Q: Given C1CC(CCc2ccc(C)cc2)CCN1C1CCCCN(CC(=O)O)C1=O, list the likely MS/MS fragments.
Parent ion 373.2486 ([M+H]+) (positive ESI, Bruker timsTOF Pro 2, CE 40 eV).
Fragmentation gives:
strong (>30%): 98.097 [C6H12N+] 100.112 [C6H14N+] 142.087 [C7H12NO2+]
medium (5-30%): 70.065 [C4H8N+] 96.081 [C6H10N+] 144.102 [C7H14NO2+] 202.160 [C14H20N+] 232.170 [C15H22NO+] 301.265 [C20H33N2+] 345.254 [C21H33N2O2+] 373.249 [C22H33N2O3+]
weak (<5%): 105.070 [C8H9+] 204.175 [C14H22N+] 216.175 [C15H22N+] 242.190 [C17H24N+] 270.222 [C19H28N+]
Ion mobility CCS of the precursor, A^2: 200.3
